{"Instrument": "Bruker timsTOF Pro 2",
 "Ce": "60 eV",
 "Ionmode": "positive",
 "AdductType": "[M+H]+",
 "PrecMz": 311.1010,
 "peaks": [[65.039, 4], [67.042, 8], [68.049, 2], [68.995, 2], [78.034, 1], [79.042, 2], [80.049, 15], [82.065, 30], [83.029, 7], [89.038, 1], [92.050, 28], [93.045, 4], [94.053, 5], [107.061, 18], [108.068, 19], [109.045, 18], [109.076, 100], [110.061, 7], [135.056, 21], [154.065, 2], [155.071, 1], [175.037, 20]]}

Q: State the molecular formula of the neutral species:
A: C15H13F3N2O2
Q: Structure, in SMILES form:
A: c1ccc(OC(F)(F)F)cc1CC(=O)Nc1cnccc1C
Q: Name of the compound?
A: N-(4-methylpyridin-3-yl)-2-[3-(trifluoromethoxy)phenyl]acetamide
